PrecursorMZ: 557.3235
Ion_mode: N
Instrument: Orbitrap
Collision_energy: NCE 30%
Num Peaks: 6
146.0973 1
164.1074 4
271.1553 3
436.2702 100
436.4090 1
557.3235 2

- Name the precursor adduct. [M-H]-
- Determine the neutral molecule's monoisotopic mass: 558.3318
- Candidate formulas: C30H52FO4PS (0.0 ppm), C31H46N2O7 (+0.5 ppm), C32H42N6O3 (-1.9 ppm), C30H51ClO7 (-2.8 ppm); 109 CHNOPSFCl formulas within 5 ppm
- Which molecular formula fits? C32H42N6O3
- Major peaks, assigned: 436.2702 C25H34N5O2-, 164.1074 C10H14NO-
- Output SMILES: Cc1ccc(CCCO)c(NCc2ccc3nc(NCCCN4CCOCC4)n(Cc4nc(C)ccc4O)c3c2)c1
